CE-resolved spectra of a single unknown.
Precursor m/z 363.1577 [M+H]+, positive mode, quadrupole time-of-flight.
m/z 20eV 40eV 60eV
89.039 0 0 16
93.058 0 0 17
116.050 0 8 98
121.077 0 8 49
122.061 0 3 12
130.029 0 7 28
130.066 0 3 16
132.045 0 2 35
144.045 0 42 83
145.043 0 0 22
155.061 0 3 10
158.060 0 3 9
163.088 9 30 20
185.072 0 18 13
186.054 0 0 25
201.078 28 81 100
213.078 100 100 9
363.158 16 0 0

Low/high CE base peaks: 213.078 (C11H9N4O+) / 201.078 (C10H9N4O+).
Question: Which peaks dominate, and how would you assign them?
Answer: 213.078 C11H9N4O+, 201.078 C10H9N4O+, 163.088 C9H11N2O+, 144.045 C9H6NO+, 132.045 C8H6NO+, 130.029 C8H4NO+, 122.061 C7H8NO+, 121.077 C7H9N2+
Question: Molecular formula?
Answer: C19H18N6O2
Question: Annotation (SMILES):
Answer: CC(=O)Nc1ccc(NCc2nnc3n(C)c(=O)c4ccccc4n23)cc1
